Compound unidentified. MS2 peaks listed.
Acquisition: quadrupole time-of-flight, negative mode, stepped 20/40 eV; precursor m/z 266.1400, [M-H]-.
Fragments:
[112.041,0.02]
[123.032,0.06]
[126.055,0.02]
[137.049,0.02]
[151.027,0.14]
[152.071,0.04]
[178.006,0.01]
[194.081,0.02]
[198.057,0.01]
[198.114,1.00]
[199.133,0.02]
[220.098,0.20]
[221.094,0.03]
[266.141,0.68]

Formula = C14H21NO4
Smiles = CCOC1CC(O)(CNC(=O)c2ccco2)C1(C)C
Name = N-[(3-ethoxy-1-hydroxy-2,2-dimethylcyclobutyl)methyl]furan-2-carboxamide
